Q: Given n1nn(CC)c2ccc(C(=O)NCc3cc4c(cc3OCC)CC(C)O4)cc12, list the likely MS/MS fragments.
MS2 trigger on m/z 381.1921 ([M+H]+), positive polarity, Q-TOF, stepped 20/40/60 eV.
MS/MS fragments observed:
**+++ [above 30% of base peak]** 191.1075
**++ [5-30%]** 91.0545 / 118.0292 / 119.0495 / 121.0653 / 135.0811 / 147.0811 / 163.0760 / 163.1124 / 174.0669
**+ [below 5%]** 77.0386 / 79.0547 / 103.0545 / 105.0699 / 107.0856 / 117.0704 / 119.0861 / 145.1018 / 149.0607
